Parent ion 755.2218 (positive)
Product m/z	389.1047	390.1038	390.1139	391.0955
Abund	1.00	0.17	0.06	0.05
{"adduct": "[2M+Na]+", "neutral_mass": "366.1150", "formula": "C19H18N4O2S", "rdbe": "13", "instrument": "Bruker timsTOF Pro 2", "collision_energy": "20 eV", "ccs": "272.5"}
